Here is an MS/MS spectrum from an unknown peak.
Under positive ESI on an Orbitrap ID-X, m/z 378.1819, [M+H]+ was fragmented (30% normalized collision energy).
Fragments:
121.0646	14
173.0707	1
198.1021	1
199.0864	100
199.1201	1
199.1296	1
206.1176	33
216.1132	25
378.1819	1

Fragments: 216.1132 C12H14N3O+, 206.1176 C12H16NO2+, 199.0864 C12H11N2O+, 121.0646 C8H9O+
Diagnostic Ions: 121.0646 = methoxybenzyl
Formula: C22H23N3O3
Groups: amide, methoxy, benzene ring
Smiles: COc1ccc(CCC(=O)NCCn2nc(-c3ccccc3)ccc2=O)cc1
